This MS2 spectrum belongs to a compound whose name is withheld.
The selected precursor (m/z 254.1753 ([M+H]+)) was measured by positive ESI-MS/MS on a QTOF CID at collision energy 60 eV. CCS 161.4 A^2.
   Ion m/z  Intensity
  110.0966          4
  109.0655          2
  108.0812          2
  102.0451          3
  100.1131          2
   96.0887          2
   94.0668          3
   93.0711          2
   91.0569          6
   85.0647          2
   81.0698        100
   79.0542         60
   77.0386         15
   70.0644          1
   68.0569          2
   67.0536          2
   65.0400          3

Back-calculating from [M+H]+, 254.1753 - 1.0073 yields a neutral mass of 253.1680 Da.
Only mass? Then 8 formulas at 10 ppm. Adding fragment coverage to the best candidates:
C14H23NO3 +0.9 ppm, 94%
C11H24FNO4 -3.6 ppm, 8%
C7H20FN7O2 +7.0 ppm, 10%
C12H20FN5 -8.9 ppm, 95%
Equal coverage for C14H23NO3 and C12H20FN5 in the MS/MS; the formula we report is C14H23NO3 (+0.9 ppm, RDBE 4).
Key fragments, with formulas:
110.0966 C7H12N+, loss of C7H12O3
94.0668 C6H8N+, loss of C8H16O3
81.0698 C6H9+, loss of C8H15NO3
79.0542 C6H7+, loss of C8H17NO3
77.0386 C6H5+, loss of C8H19NO3
65.0400 C5H5+, loss of C9H19NO3
Give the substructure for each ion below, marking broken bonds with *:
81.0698 *C1CCC(*)CC1
79.0542 *C1CCC(*)CC1
The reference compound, CC1CC(C)N(C(=O)C2CCC(C(=O)O)CC2)C1, has the formula C14H23NO3.
